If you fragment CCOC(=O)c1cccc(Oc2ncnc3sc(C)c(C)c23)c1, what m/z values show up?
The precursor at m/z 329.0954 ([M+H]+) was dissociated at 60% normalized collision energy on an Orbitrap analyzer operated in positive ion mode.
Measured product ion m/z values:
<peaks>
    65.0385  78
    92.0494  63
    93.0572  55
    99.0262  104
    121.0283  58
    126.0372  480
    148.0393  56
    154.0320  999
    163.0325  59
    176.0707  21
    255.0587  120
    301.0643  104
</peaks>
